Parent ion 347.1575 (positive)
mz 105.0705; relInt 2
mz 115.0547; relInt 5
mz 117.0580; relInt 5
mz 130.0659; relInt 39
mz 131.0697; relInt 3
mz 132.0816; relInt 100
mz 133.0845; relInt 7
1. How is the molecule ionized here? [M+H]+
2. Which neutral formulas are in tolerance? C9H21F3N8OS (-2.6 ppm), C19H20F2N2O2 (+2.7 ppm), C12H25F2N2O5P (+9.6 ppm); 66 CHNOPSFCl formulas within 10 ppm
3. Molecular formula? C19H20F2N2O2
4. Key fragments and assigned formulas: 115.0547 C9H7+
5. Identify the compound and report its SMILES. Cc1ccc(NC(=O)C2Cc3ccccc3CN2)cc1OCC(F)F
6. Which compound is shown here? N-[3-(2,2-difluoroethoxy)-4-methylphenyl]-1,2,3,4-tetrahydroisoquinoline-3-carboxamide
7. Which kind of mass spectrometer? Bruker timsTOF Pro 2
8. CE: 40 eV
9. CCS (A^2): 189.7
